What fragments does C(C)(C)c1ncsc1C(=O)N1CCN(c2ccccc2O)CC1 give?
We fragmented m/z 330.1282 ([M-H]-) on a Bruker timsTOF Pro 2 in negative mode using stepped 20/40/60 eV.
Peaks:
Mz: [84.0045,99.0281,126.0385,134.0604,330.1287]
intensity: [14,100,49,5,32]
assignment: [null,null,"C6H8NS-","C8H8NO-","C17H20N3O2S-"]
CCS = 182.0
